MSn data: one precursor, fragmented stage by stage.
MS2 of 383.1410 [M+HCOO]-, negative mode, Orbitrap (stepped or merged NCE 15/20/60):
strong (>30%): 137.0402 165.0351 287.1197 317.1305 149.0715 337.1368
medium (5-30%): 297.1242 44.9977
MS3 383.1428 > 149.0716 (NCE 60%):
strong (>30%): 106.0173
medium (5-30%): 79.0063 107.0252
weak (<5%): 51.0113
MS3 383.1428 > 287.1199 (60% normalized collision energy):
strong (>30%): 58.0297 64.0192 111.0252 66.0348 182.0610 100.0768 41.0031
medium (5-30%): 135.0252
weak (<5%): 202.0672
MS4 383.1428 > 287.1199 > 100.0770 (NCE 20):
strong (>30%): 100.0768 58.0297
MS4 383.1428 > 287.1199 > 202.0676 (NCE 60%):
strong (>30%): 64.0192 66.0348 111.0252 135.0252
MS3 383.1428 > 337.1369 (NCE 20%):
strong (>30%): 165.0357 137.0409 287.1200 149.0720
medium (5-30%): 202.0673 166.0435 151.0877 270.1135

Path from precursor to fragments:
C18H21F2N2O5- -(C10H12F2O4)-> C8H9N2O-
C18H21F2N2O5- -(C2H5FO3)-> C16H16FN2O2- -(C11H6FNO)-> C5H10NO-
C18H21F2N2O5- -(C2H5FO3)-> C16H16FN2O2- -(C4H7NO)-> C12H9FNO-
C18H21F2N2O5- -(CH2O2)-> C17H19F2N2O3-
Formula	C17H20F2N2O3
Smiles	CC(C)N1C(=O)CCC1C(=O)NC1(c2c(F)cccc2F)COC1
